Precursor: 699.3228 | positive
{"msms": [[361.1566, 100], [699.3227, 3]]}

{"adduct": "[2M+Na]+", "formula": "C17H26N2O3S", "instrument": "Bruker timsTOF Pro 2", "collision_energy": "20 eV", "ccs": "268.3"}
